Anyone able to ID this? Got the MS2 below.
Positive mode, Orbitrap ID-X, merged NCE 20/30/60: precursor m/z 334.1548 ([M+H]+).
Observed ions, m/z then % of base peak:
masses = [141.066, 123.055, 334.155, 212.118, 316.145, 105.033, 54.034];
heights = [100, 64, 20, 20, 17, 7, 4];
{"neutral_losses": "H2O (water) to 316.145", "formula": "C20H19N3O2", "groups": "amide, ketone, benzene ring, pyrazole", "smiles": "Cc1ccc(NC(=O)c2cc(C)n(C)n2)c(C(=O)c2ccccc2)c1"}
